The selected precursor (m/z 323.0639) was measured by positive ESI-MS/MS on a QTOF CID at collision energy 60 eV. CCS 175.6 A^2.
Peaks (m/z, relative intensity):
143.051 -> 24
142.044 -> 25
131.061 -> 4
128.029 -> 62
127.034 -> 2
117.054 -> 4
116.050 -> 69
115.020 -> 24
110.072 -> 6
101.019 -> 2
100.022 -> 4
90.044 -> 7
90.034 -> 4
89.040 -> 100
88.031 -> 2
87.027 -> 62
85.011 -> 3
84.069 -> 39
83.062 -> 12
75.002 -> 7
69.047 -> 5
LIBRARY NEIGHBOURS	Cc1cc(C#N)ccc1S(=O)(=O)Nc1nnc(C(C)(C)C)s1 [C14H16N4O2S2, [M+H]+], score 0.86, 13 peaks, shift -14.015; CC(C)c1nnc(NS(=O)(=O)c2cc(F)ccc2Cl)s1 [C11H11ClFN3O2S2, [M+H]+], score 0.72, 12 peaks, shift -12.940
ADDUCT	[M+H]+
CANDIDATE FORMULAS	C13H11F5N2S (+1.0 ppm), C13H14N4O2S2 (+2.5 ppm), C13H6F4N6 (-7.4 ppm), C13H8F6N2O (+7.9 ppm); 100 CHNOPSFCl formulas within 10 ppm
FORMULA	C13H14N4O2S2
PRECURSOR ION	C13H15N4O2S2+
RDBE	9
GROUPS	nitrile, sulfonamide, benzene ring
SMILES	Cc1ccc(C#N)cc1S(=O)(=O)Nc1nnc(C(C)C)s1
